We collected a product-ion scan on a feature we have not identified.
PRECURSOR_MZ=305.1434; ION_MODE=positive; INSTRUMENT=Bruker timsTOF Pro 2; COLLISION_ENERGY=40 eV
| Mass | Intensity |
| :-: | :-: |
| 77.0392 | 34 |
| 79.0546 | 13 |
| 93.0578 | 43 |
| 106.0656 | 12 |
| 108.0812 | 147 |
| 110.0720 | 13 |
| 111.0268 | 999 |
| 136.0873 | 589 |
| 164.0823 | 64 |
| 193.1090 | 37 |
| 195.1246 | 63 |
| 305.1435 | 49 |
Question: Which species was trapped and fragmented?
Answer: [M+H]+
Question: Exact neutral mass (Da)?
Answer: 304.1358
Question: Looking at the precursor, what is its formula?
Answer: C15H21N4OS+
Question: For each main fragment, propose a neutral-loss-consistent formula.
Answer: 195.1246 C9H15N4O+; 193.1090 C9H13N4O+; 164.0823 C8H10N3O+; 136.0873 C7H10N3+; 111.0268 C6H7S+; 108.0812 C7H10N+; 93.0578 C6H7N+
Question: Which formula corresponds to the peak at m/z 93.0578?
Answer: C6H7N+
Question: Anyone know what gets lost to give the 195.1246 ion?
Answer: C6H6S
Question: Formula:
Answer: C15H20N4OS
Question: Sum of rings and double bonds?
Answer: 8
Question: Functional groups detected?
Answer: amide; thiophene
Question: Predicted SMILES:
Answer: c1(C)ccsc1CN(C)C(=O)C1CCc2nnn(C)c2C1
